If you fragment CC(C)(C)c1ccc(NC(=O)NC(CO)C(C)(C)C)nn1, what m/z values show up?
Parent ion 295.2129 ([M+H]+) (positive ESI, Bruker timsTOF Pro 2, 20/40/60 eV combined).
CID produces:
  96.0560:0.04 C4H6N3+
  109.0642:0.06 C7H9O+
  118.1231:0.31 C6H16NO+
  122.0719:0.11
  136.0875:0.10 C7H10N3+
  137.0952:0.28
  152.1189:1.00 C8H14N3+
  163.0743:0.03
  178.0983:0.46 C9H12N3O+
  295.2133:0.25 C15H27N4O2+
